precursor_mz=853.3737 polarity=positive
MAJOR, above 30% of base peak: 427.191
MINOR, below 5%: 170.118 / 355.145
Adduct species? [2M+H]+. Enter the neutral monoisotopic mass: 426.1825. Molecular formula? C20H30N2O6S. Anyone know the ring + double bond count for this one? 7. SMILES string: c1cc(OC)c(CNC(=O)CC)cc1S(=O)(=O)N1CC(C)(C)OC2(CCOC2)C1. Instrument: Bruker timsTOF Pro 2. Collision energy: 20 eV. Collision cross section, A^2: 278.9.
